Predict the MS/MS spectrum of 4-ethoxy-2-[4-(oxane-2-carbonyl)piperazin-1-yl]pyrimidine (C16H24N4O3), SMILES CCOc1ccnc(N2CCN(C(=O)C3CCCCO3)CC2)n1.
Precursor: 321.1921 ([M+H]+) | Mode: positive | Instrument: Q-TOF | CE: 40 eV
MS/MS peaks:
**below 5%** 140.0829 156.1027
**5-30%** 164.0831 181.1098
**above 30% of base peak** 85.0654 138.0674 166.0986 209.1409
CCS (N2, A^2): 172.9
